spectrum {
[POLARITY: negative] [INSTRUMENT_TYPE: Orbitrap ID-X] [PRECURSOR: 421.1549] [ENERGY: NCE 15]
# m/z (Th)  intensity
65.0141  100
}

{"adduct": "[M-H]-", "candidate_formulas": "C11H30N6O7S2 (+1.0 ppm), C25H24F2N2S (-1.5 ppm), C27H22N2O3 (-2.1 ppm); 92 CHNOPSFCl formulas within 5 ppm", "formula": "C27H22N2O3", "fragments": "65.0141 C3HN2-", "groups": "ketone; methoxy; nitrile; benzene ring", "smiles": "COc1ccc(C2C(C#N)=C(N)OC3=C2C(=O)CC(c2cccc4ccccc24)C3)cc1"}
